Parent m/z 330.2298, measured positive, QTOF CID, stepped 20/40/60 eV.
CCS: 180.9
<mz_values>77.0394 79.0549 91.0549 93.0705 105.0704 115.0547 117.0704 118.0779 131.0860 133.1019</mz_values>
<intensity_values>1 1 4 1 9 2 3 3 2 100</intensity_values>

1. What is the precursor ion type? [M+H]+
2. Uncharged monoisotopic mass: 329.2216
3. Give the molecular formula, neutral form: C18H27N5O
4. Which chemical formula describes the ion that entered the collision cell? C18H28N5O+
5. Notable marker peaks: 91.0549 = benzyl/tropylium
6. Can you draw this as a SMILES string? c1(Cn2nnnc2N2CCCC(OC)CC2)c(C)cc(C)cc1C
